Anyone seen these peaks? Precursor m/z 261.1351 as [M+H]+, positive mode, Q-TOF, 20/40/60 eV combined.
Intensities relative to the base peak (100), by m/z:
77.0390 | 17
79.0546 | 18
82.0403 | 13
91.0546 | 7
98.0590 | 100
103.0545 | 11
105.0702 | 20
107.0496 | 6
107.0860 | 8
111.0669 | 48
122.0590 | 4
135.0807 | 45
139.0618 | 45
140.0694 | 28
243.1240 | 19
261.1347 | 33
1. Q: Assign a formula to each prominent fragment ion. 243.1240 C13H15N4O+; 139.0618 C5H7N4O+; 135.0807 C9H11O+; 111.0669 C4H7N4+; 105.0702 C8H9+
2. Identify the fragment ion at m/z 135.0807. C9H11O+
3. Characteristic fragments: 107.0496 = hydroxybenzyl, 91.0546 = benzyl/tropylium, 77.0390 = phenyl
4. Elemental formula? C13H16N4O2
5. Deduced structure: c1(OCC(=O)Nc2n[nH]c(C)n2)ccc(CC)cc1
